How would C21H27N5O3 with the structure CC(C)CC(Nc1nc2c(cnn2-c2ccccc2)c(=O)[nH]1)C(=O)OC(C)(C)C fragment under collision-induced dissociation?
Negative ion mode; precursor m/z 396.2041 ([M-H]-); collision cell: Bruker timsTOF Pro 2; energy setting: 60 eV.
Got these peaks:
peakList <- data.frame(peak_mz = c(294.1372, 265.0598, 252.0855, 250.0730, 238.0761, 226.0720, 211.0633, 210.0542, 209.0461, 184.0518, 183.0683, 182.0596, 141.0464, 111.0932, 109.0767, 94.0530),
  intensity = c(7.5, 16.3, 4.6, 17.2, 2.7, 48.9, 3.6, 37.7, 25.6, 8.1, 5.2, 8.3, 29.5, 31.2, 100.0, 14.4))
